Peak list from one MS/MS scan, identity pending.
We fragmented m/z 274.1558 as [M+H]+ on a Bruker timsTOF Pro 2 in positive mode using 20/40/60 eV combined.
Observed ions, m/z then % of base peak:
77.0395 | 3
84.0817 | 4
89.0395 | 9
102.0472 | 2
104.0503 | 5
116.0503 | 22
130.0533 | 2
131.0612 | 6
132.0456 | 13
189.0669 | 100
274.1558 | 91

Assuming [M+H]+, subtracting the adduct gives 274.1558 - 1.0073 = 273.1485 Da for the neutral.
Exam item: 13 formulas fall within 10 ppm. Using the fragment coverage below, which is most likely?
C8H19N9S +0.4 ppm, 14%
C15H19N3O2 +2.9 ppm, 100%
C12H23ClF3N +5.2 ppm, 61%
C10H20ClN7 +6.0 ppm, 73%
C8H16FN9O +8.6 ppm, 15%
On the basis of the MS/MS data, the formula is C15H19N3O2 (+2.9 ppm; 8 rings and double bonds).
Proposed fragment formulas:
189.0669 C10H9N2O2+, loss of piperidine (C5H11N)
131.0612 C8H7N2+, loss of C7H13NO2
116.0503 C8H6N+, loss of C7H14N2O2
104.0503 C7H6N+, loss of C8H14N2O2
89.0395 C7H5+, loss of C8H15N3O2
84.0817 C5H10N+, loss of C10H10N2O2; tetrahydropyridinium (piperidine type)
77.0395 C6H5+, loss of C9H15N3O2; phenyl
Observed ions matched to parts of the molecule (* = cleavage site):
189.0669 *Cc1cccc(-c2noc(CO)n2)c1
89.0395 *Cc1cccc(*)c1
84.0817 *N1CCCCC1
77.0395 *c1cccc(*)c1
These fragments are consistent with (3-{3-[(piperidin-1-yl)methyl]phenyl}-1,2,4-oxadiazol-5-yl)methanol, C15H19N3O2 (OCc1nc(-c2cccc(CN3CCCCC3)c2)no1).
